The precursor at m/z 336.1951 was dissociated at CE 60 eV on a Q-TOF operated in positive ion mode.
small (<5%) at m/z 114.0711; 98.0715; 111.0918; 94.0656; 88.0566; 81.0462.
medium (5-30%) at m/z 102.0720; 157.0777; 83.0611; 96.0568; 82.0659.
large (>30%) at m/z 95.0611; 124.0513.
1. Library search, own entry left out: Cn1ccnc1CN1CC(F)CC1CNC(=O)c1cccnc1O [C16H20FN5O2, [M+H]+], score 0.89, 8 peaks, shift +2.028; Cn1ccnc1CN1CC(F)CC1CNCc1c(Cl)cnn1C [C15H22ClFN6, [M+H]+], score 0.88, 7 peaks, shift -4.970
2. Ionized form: [M+H]+
3. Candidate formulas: C13H27FN5O2P (-2.4 ppm), C15H22FN7O (+2.5 ppm), C19H26FNO3 (-5.5 ppm), C10H22F5N7 (+6.4 ppm); 27 CHNOPSFCl formulas within 10 ppm
4. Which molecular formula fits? C15H22FN7O
5. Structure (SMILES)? Cn1nccc1NC(=O)NCC1CC(F)CN1Cc1nccn1C
